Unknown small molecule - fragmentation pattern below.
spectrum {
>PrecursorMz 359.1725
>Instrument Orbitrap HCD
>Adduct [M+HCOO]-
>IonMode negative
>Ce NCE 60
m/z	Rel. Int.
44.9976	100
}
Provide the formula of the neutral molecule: C17H22N4O2. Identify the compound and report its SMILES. C(C)(C)(O)c1cn(CC2CC(=O)N(Cc3ccccc3)C2)nn1. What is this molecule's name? 1-benzyl-4-{[4-(2-hydroxypropan-2-yl)-1H-1,2,3-triazol-1-yl]methyl}pyrrolidin-2-one.
